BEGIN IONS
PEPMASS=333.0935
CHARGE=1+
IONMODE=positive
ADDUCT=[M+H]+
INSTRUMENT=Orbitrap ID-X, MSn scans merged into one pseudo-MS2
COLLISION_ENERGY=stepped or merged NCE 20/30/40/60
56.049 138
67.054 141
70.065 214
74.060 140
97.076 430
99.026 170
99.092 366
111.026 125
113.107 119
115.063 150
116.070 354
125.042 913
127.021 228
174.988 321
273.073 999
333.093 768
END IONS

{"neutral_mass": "332.0864", "precursor_ion": "C13H21N2O4S2+", "fragments": "273.073 C11H17N2O2S2+, 99.092 C5H11N2+, 97.076 C5H9N2+", "formula": "C13H20N2O4S2", "rdbe": "5", "smiles": "N1(CCC(=O)O)CCN(S(=O)(=O)c2sc(C)cc2C)CC1"}
